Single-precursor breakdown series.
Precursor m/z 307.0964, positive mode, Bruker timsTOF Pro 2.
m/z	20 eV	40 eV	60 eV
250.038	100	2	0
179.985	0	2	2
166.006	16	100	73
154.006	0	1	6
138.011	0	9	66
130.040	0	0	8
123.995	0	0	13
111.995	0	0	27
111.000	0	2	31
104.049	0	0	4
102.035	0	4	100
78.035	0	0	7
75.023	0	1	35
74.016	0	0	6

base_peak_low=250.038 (C11H9ClN3O2+); base_peak_high=102.035 (C7H4N+)
{"adduct": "[M+H]+", "fragments": "250.038 C11H9ClN3O2+; 166.006 C8H5ClNO+; 138.011 C7H5ClN+; 123.995 C6H3ClN+; 111.000 C6H4Cl+; 102.035 C7H4N+; 75.023 C6H3+", "formula": "C14H15ClN4O2", "smiles": "Cc1noc(CNc2ccc(C(=O)NC3CC3)c(Cl)c2)n1", "name": "2-chloro-N-cyclopropyl-4-{[(3-methyl-1,2,4-oxadiazol-5-yl)methyl]amino}benzamide"}
